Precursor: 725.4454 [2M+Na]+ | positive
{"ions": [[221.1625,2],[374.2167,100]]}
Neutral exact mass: 351.2270
Top-ranked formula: C17H29N5O3
What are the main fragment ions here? 374.2167 C17H29N5NaO3+
Substructure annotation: amide, methoxy, tertiary amine, pyrrolidine
Structural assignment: COC1CCN(C2CCCC2N(C)C(=O)CCn2ncn(C)c2=O)C1
Instrument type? Bruker timsTOF Pro 2
Which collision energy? stepped 20/40/60 eV
Collision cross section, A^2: 248.5
